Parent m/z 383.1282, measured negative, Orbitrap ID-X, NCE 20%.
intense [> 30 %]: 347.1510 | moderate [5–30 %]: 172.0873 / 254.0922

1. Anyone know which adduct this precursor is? [M+Cl]-
2. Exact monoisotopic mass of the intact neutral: 348.1586
3. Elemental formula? C20H20N4O2
4. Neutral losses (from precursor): ClH (hydrogen chloride) to 347.1510
5. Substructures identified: amide; benzene ring; indole
6. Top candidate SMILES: C(CC(=O)Nc1ccccc1)C(=O)NN=Cc1c(C)[nH]c2ccccc12
